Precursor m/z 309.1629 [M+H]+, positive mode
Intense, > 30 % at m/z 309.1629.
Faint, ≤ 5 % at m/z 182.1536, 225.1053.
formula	C16H24N2O2S
groups	amide; tertiary amine; piperidine; thiophene
smiles	O=C(NCC1CCN(C2CCOCC2)CC1)c1cccs1
instrument	Orbitrap ID-X
collision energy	NCE 20%
